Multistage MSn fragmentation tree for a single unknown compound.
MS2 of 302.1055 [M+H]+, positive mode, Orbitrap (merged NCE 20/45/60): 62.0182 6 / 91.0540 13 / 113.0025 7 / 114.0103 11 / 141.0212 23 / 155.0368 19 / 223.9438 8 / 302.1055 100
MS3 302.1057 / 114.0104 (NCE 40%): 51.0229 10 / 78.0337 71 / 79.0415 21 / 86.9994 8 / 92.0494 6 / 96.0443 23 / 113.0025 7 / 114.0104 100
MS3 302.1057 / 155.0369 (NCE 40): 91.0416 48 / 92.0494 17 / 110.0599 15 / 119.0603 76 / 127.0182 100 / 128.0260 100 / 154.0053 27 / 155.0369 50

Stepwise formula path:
C16H17ClN3O+, minus C11H12N2O gives C5H5ClN+
C16H17ClN3O+, minus C9H9NO gives C7H8ClN2+
Anyone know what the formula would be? C16H16ClN3O. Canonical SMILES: c1(Cl)cnccc1N1CCN(Cc2ccccc2)C(=O)C1. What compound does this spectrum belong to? 1-benzyl-4-(3-chloropyridin-4-yl)piperazin-2-one.
